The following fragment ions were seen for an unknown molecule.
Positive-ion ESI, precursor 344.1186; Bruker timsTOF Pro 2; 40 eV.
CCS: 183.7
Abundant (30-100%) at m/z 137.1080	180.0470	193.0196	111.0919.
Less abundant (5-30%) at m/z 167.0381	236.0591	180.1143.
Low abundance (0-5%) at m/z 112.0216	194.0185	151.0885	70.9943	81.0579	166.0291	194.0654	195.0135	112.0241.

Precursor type [M+H]+; M(neutral) = 344.1186 - 1.0073 = 343.1113 Da.
Accurate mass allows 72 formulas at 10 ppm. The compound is C16H17N5O2S (+3.0 ppm, 11 rings plus double bonds).
Assigned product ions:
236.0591 C9H10N5OS+, loss of C7H8O
193.0196 C7H5N4OS+, loss of C9H13NO
167.0381 C6H7N4S+, loss of C10H11NO2
Observed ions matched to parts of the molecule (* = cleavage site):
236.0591 *CCNC(=O)c1sc(-c2nnc[nH]2)nc1C
193.0196 *C(=O)c1sc(-c2nnc[nH]2)nc1C
167.0381 *c1sc(-c2nnc[nH]2)nc1C
ID: c1ccc(OCCNC(=O)c2sc(-c3nnc[nH]3)nc2C)cc1C  FORMULA: C16H17N5O2S
